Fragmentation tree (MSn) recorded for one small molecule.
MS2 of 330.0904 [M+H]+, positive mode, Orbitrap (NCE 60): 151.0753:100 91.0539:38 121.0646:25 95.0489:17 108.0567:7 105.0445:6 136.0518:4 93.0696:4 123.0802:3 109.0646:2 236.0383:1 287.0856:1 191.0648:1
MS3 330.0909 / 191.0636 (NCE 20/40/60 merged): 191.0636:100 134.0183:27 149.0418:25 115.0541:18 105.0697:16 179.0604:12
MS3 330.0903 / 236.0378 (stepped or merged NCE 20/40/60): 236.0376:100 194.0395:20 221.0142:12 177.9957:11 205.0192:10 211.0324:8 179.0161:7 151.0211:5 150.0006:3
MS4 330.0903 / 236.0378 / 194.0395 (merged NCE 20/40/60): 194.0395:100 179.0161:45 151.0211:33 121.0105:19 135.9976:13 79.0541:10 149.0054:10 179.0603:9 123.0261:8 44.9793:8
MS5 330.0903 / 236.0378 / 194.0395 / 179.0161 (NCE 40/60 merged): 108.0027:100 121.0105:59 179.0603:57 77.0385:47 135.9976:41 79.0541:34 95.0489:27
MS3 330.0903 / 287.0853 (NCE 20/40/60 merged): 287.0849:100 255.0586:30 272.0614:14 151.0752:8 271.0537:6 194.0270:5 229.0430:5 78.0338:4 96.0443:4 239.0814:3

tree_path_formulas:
C16H16N3O3S+, minus CHNO gives C15H15N2O2S+
FORMULA: C16H15N3O3S
SMILES: COc1cc(CSc2nc(=O)n3ccccc3n2)cc(OC)c1
